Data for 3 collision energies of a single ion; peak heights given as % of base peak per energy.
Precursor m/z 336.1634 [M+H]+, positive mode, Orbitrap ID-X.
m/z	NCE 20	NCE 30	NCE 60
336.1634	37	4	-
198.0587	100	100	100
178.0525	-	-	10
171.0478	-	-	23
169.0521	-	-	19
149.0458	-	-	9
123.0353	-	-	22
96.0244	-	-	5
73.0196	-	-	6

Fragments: 198.0587 C7H6F2N5+, 171.0478 C6H5F2N4+
Formula: C16H19F2N5O
Smiles: FC(F)c1nnc2ccc(N3CC4(CCOCC4)C3C3CC3)nn12
